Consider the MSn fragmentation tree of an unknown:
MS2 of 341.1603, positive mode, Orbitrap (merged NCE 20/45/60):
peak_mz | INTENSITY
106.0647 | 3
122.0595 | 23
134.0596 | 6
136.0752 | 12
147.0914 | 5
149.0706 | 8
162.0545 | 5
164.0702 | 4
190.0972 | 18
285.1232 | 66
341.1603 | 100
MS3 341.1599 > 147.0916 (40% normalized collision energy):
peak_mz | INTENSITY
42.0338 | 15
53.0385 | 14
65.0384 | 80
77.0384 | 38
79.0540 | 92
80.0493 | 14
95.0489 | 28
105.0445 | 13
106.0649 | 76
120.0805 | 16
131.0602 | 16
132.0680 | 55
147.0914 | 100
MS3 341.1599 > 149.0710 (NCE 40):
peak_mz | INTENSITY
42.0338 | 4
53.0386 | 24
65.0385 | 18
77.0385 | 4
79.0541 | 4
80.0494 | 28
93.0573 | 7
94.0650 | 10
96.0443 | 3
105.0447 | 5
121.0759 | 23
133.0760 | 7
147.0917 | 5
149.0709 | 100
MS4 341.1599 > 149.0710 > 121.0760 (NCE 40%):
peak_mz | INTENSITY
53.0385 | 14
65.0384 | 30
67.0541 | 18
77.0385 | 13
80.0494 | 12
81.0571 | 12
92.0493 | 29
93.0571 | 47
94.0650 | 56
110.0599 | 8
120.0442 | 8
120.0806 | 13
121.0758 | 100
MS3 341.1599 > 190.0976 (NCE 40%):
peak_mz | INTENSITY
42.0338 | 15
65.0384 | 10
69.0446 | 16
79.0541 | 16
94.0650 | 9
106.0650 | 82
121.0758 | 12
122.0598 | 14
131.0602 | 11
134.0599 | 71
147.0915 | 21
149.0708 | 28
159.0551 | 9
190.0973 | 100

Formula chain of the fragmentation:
C18H21N4O3+ -(C10H12N2O2)-> C8H9N2O+ -(CO)-> C7H9N2+
C18H21N4O3+ -(C8H9NO2)-> C10H12N3O+
1. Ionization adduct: [M+H]+
2. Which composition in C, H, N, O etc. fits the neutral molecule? C18H20N4O3
3. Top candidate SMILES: COc1ccc(NC(=O)Cn2c(C)cc(-c3nnc(C)o3)c2C)cc1
4. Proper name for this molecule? 2-[2,5-dimethyl-3-(5-methyl-1,3,4-oxadiazol-2-yl)-1H-pyrrol-1-yl]-N-(4-methoxyphenyl)acetamide
